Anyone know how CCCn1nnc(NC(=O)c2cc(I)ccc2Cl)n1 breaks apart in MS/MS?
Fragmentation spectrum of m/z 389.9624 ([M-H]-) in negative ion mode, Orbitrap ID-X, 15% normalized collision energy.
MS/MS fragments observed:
(124.051, 17)
(126.904, 100)
(236.896, 12)
(270.937, 9)
(325.979, 16)
(361.955, 65)
